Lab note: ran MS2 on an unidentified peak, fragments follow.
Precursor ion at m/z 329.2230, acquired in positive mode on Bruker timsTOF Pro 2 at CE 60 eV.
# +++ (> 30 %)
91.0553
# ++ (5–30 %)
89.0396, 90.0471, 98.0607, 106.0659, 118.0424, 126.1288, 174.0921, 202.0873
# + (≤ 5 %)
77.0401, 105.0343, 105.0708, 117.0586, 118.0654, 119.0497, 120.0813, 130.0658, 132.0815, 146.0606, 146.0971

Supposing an [M+H]+ ion, M works out to 329.2230 - 1.0073 = 328.2157 Da.
Tolerance 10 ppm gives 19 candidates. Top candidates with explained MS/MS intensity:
C13H28N8S -0.1 ppm, 82%
C20H28N2O2 +2.0 ppm, 99%
C15H29ClN6 +4.6 ppm, 83%
C13H25FN8O +6.7 ppm, 92%
Scoring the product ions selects C20H28N2O2 (mass error +2.0 ppm, RDBE 8).
Which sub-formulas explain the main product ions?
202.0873 C12H12NO2+, loss of C8H17N
174.0921 C11H12NO+, loss of C9H17NO
126.1288 C8H16N+, loss of C12H13NO2
106.0659 C7H8N+, loss of C13H21NO2
91.0553 C7H7+, loss of C13H22N2O2; benzyl/tropylium
90.0471 C7H6+, loss of C13H23N2O2
89.0396 C7H5+, loss of C13H24N2O2
Proposed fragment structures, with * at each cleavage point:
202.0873 *C(=O)c1ccc(CN2CCCC2=O)cc1
174.0921 *c1ccc(CN2CCCC2=O)cc1
126.1288 *N1CC(CC)CCC1C
91.0553 *Cc1ccc(*)cc1
We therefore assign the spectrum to CCC1CCC(C)N(C(=O)c2ccc(CN3CCCC3=O)cc2)C1, a compound of formula C20H28N2O2.
This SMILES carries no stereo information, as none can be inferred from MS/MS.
